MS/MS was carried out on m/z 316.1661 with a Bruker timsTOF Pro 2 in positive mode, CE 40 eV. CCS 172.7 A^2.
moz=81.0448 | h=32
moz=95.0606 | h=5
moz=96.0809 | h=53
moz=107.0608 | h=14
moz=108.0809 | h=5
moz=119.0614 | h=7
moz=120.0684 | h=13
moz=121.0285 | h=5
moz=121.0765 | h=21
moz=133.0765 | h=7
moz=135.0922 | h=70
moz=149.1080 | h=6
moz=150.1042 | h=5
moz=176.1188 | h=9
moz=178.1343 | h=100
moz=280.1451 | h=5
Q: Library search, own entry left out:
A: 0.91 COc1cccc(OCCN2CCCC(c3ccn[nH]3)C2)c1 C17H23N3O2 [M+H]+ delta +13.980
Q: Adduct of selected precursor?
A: [M+H]+
Q: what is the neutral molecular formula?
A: C17H21N3O3
Q: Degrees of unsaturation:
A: 9
Q: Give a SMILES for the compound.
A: O=C(O)c1ccccc1OCCN1CCCC(c2ccn[nH]2)C1
